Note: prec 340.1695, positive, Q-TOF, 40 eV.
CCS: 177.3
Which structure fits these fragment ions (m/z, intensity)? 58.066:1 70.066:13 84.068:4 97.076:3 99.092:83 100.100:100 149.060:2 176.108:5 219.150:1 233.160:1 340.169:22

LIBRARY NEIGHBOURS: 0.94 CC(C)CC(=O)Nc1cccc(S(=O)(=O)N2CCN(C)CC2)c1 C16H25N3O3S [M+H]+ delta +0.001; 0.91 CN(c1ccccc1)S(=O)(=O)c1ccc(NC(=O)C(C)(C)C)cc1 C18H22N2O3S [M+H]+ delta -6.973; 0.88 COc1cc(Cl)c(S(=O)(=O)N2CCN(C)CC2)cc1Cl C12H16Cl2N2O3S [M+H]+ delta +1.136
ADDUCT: [M+H]+
NEUTRAL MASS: 339.1617
CANDIDATE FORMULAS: C16H25N3O3S (+1.7 ppm), C19H21F4N (+3.6 ppm), C11H26ClN7OS (+4.2 ppm); 41 CHNOPSFCl formulas within 10 ppm
FORMULA: C16H25N3O3S
SMILES: O=C(Nc1cccc(S(=O)(=O)N2CCN(C)CC2)c1)C(C)(C)C
NAME: 2,2-dimethyl-N-{3-[(4-methylpiperazin-1-yl)sulfonyl]phenyl}propanamide
